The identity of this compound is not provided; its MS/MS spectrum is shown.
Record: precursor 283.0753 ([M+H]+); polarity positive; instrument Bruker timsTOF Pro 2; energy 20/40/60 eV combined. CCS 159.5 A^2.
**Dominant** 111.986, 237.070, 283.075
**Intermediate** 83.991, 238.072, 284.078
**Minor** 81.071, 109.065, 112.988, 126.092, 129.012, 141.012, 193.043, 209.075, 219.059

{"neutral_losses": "CH2O2 (formic acid (or H2O + CO)) to 237.070", "formula": "C12H14N2O4S", "smiles": "O=C(c1cscn1)N1CC2COCCC2(C(=O)O)C1"}
